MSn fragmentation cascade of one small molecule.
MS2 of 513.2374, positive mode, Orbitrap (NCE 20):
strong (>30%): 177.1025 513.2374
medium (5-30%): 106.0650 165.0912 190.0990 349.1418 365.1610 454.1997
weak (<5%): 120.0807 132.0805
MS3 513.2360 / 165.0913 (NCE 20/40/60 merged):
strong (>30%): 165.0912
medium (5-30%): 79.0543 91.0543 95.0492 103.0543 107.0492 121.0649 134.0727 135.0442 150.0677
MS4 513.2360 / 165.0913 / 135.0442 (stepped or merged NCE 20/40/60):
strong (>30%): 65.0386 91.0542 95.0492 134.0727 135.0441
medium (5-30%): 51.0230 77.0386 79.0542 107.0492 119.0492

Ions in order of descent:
C29H32F3N2O3+, minus C19H19F3N2O gives C10H13O2+, minus C2H6 gives C8H7O2+
ADDUCT: [M+H]+
FORMULA: C29H31F3N2O3
NAME: Almorexant
SMILES: CNC(=O)C(c1ccccc1)N1CCc2cc(OC)c(OC)cc2C1CCc1ccc(C(F)(F)F)cc1
